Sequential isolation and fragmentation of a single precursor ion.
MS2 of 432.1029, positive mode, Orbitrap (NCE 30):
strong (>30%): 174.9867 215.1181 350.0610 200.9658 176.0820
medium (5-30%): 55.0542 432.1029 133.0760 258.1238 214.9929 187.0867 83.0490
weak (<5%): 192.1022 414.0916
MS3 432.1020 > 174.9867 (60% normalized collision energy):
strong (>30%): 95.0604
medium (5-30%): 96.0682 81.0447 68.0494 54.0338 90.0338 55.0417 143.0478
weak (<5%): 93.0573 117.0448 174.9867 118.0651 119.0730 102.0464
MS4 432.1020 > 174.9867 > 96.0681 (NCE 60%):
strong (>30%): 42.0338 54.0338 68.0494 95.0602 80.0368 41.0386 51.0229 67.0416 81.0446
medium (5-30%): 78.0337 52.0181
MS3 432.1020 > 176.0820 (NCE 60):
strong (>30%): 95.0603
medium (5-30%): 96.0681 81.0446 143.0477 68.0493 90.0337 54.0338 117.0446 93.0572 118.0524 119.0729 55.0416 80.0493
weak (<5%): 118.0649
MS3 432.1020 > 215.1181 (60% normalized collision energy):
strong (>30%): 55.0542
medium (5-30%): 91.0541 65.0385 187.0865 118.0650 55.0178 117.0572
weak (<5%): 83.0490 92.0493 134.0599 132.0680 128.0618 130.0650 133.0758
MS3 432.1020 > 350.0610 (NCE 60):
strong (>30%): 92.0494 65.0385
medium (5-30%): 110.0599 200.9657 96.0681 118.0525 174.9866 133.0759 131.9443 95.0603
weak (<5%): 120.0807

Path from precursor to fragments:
C19H23BrN5O2+ -(C14H15N3O2)-> C5H8BrN2+ -(Br)-> C5H8N2+
C19H23BrN5O2+ -(C10H13BrN2O)-> C9H10N3O+
C19H23BrN5O2+ -(C6H8BrN3O)-> C13H15N2O+
C19H23BrN5O2+ -(C5H6O)-> C14H17BrN5O+
Question: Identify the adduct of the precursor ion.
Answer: [M+H]+
Question: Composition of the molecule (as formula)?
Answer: C19H22BrN5O2
Question: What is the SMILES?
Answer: CC(=NNC(=O)c1c(Br)c(C)nn1C)c1cccc(NC(=O)C2CCC2)c1
